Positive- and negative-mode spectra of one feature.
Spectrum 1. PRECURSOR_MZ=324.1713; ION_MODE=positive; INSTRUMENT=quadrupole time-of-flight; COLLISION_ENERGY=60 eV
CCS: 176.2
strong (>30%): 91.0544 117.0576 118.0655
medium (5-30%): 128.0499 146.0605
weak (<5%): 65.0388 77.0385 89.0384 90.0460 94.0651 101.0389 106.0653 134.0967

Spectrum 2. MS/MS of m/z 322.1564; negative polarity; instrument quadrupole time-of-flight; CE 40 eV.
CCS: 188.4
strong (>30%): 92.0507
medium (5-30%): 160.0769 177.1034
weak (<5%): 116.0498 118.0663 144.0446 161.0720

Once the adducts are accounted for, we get 323.1640 from 324.1713 as [M+H]+, 323.1637 from 322.1564 as [M-H]-.
formula: C19H21N3O2
fragments: from the [M+H]+ precursor, 146.0605 C9H8NO+, 128.0499 C9H6N+, 118.0655 C8H8N+, 117.0576 C8H7N+, 91.0544 C7H7+
smiles: CC(C)(NC(=O)C1CC1c1cccnc1)C(=O)Nc1ccccc1
